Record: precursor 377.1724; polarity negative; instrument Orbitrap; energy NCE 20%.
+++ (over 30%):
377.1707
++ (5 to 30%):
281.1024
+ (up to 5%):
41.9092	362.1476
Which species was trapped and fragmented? [M-H]-
Which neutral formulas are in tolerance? C20H22N6O2 (-2.0 ppm), C12H24ClFN10O (-2.7 ppm), C18H31ClO6 (-3.3 ppm), C15H30F3O5P (+3.7 ppm), C18H21F3N6 (+4.5 ppm); 42 CHNOPSFCl formulas within 5 ppm
Formula: C20H22N6O2
For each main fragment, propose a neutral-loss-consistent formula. 362.1476 C19H18N6O2-, 281.1024 C15H13N4O2-
Structural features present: amide; methoxy; benzene ring; indole; pyrazole
Structure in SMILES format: c1c(-c2cc(NC(=O)c3ccnn3CC)n[nH]2)n(CC)c2cccc(OC)c12
